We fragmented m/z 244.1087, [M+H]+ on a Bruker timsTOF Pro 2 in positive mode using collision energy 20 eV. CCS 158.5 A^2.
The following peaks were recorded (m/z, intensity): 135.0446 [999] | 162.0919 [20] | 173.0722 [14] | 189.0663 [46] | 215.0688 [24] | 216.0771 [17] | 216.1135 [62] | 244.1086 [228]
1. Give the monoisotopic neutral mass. 243.1008
2. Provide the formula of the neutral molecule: C13H13N3O2
3. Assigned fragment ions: 216.1135 C12H14N3O+; 189.0663 C10H9N2O2+
4. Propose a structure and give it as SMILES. N#Cc1nc(-c2ccc(OC)cc2)oc1NCC
